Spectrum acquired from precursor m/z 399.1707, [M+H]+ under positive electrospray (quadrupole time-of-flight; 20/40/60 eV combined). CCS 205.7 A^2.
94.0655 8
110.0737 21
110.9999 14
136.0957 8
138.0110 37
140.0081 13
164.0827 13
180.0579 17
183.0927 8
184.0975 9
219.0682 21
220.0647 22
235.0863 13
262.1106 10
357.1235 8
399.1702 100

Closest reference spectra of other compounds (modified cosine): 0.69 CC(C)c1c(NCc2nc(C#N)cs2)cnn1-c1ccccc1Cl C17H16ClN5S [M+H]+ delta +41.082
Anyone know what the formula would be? C20H23ClN6O
Which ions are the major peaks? 220.0647 C11H11ClN3+; 219.0682 C12H12ClN2+; 110.9999 C6H4Cl+
What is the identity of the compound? 3-{[1-(4-chlorophenyl)-5-(propan-2-yl)-1H-pyrazol-4-yl]amino}-1-(1-methyl-1H-pyrazol-4-yl)pyrrolidin-2-one
Annotation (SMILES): CC(C)c1c(NC2CCN(c3cnn(C)c3)C2=O)cnn1-c1ccc(Cl)cc1
